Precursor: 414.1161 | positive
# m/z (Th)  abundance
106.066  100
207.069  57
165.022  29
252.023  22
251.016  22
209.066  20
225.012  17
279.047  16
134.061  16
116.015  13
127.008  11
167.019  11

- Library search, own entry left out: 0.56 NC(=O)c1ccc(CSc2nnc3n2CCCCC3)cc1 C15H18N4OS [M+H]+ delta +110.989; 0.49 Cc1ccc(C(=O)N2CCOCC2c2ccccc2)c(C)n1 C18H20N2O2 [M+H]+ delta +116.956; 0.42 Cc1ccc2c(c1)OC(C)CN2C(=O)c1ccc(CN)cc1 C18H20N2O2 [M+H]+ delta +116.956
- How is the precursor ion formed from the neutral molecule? [M+H]+
- Formulas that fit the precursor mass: C20H26Cl2NO2P (+2.4 ppm), C20H20ClN5OS (+2.7 ppm), C12H21ClF5N5OS (+3.1 ppm); 192 CHNOPSFCl formulas within 10 ppm
- Formula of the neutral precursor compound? C20H20ClN5OS
- Contained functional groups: amide; thioether; benzene ring; pyrrolidine; aryl chloride
- Report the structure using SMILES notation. NC(=O)c1ccc(CSc2nnc(N3CCCC3)n2-c2cccc(Cl)c2)cc1
- Which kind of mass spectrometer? Bruker timsTOF Pro 2
- Which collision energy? 60 eV
- CCS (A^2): 191.5
